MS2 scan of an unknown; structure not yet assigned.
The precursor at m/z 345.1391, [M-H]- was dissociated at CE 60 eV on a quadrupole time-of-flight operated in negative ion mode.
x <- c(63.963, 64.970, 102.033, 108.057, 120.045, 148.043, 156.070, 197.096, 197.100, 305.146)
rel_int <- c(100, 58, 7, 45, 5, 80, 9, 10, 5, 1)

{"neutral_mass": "346.1463", "precursor_ion": "C17H21N4O2S-", "formula": "C17H22N4O2S", "smiles": "Cc1nccc(NCc2cccc(S(=O)(=O)N3CCCCC3)c2)n1"}
